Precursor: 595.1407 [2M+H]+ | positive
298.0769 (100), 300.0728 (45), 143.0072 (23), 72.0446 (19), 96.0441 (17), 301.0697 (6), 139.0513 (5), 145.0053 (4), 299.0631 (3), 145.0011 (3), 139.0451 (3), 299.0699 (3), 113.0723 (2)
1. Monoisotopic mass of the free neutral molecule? 297.0680
2. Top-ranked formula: C13H13ClFN3O2
3. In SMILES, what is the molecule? Cc1cc(CNC(=O)NCc2ccc(F)c(Cl)c2)on1
4. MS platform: Bruker timsTOF Pro 2
5. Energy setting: stepped 20/40/60 eV
6. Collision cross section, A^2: 222.8
